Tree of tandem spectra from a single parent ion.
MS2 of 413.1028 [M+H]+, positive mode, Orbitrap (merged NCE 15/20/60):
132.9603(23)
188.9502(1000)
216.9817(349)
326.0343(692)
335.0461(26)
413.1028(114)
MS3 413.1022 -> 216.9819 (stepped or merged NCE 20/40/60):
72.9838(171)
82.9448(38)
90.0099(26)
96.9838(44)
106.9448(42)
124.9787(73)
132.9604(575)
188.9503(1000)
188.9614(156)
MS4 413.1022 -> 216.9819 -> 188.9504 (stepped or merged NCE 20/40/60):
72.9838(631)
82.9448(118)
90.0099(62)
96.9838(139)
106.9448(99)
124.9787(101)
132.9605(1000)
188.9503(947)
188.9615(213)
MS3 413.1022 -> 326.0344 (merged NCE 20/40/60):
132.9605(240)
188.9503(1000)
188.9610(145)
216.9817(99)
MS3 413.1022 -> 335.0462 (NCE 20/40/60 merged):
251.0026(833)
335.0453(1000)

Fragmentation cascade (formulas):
C19H23Cl2N2O4+ -(C10H16N2O2)-> C9H7Cl2O2+ -(C2H4)-> C7H3Cl2O2+
C19H23Cl2N2O4+ -(C4H9NO)-> C15H14Cl2NO3+
C19H23Cl2N2O4+ -(C2H8NO2)-> C17H15Cl2NO2+
1. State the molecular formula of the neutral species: C19H22Cl2N2O4
2. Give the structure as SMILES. N(CC(c1ccco1)N1CCOCC1)C(=O)c1cc(Cl)c(OCC)c(Cl)c1
